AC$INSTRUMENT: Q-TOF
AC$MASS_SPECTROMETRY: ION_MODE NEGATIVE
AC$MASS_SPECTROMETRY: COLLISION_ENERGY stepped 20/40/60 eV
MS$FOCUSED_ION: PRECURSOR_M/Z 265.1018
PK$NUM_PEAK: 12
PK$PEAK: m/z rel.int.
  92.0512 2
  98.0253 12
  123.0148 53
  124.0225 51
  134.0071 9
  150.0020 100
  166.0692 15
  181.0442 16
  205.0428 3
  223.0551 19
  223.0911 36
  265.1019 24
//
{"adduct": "[M-H]-", "formula": "C13H18N2O2S", "smiles": "CC(=O)NCC(=O)Nc1ccccc1SC(C)C", "name": "2-acetamido-N-[2-(propan-2-ylsulfanyl)phenyl]acetamide"}
